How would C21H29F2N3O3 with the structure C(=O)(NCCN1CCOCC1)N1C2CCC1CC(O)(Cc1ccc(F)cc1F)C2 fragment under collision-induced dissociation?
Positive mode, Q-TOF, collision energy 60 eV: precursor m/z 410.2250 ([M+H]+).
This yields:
strong (>30%): 114.0920 [C6H12NO+] 127.0359 [C7H5F2+] 157.0980 [C7H13N2O2+] 323.1569 [C17H21F2N2O2+]
medium (5-30%): 70.0653 [C4H8N+] 79.0543 [C6H7+] 87.0555 [C3H7N2O+] 113.0710 [C5H9N2O+]
Ion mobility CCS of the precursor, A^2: 192.8
